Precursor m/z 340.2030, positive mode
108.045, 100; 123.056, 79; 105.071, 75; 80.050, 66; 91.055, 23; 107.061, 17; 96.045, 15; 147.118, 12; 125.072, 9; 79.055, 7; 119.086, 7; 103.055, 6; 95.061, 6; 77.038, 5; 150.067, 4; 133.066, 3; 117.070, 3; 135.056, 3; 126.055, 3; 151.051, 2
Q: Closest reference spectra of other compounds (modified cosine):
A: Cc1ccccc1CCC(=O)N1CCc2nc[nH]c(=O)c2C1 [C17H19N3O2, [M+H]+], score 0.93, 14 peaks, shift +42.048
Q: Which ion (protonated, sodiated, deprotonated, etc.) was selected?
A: [M+H]+
Q: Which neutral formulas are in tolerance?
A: C15H28F3N3S (+0.4 ppm), C20H25N3O2 (+3.1 ppm), C15H31FNO4P (-5.2 ppm); 27 CHNOPSFCl formulas within 10 ppm
Q: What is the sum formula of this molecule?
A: C20H25N3O2
Q: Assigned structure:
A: CC(C)Cc1ccc(CCC(=O)N2CCc3nc[nH]c(=O)c3C2)cc1
Q: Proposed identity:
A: 6-{3-[4-(2-methylpropyl)phenyl]propanoyl}-3H,4H,5H,6H,7H,8H-pyrido[4,3-d]pyrimidin-4-one
Q: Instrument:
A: Bruker timsTOF Pro 2
Q: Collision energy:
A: 60 eV
Q: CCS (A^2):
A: 178.8
